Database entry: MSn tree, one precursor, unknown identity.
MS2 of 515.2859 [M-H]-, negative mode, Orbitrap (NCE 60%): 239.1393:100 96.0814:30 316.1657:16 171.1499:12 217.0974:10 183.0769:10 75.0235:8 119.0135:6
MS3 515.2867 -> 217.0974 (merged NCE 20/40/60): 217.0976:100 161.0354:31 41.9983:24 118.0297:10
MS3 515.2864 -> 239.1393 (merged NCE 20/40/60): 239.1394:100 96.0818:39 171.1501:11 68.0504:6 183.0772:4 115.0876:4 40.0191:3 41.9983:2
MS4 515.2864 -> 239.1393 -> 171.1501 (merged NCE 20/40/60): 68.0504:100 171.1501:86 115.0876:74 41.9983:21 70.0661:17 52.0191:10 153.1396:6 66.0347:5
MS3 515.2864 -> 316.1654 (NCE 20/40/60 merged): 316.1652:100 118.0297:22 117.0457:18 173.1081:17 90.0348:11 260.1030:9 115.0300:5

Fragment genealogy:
C27H39N4O6- -(C15H26N2O4)-> C12H13N2O2-
C27H39N4O6- -(C15H20N2O3)-> C12H19N2O3- -(C3O2)-> C9H19N2O-
C27H39N4O6- -(C10H17NO3)-> C17H22N3O3-
Molecular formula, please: C27H40N4O6. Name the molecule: DiBAC4(3). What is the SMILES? C1(=O)C(=CC=CC2C(=O)N(CCCC)C(=O)N(CCCC)C2=O)C(=O)N(CCCC)C(=O)N1CCCC.
